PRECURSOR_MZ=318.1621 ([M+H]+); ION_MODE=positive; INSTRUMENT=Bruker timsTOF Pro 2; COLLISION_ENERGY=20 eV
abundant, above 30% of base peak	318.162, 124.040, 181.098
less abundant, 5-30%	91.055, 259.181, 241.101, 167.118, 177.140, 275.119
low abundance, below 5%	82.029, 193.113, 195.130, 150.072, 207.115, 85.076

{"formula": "C17H20FN3O2", "smiles": "Cc1noc(C)c1C(=O)N1CCCN(c2ccc(F)cc2)CC1"}
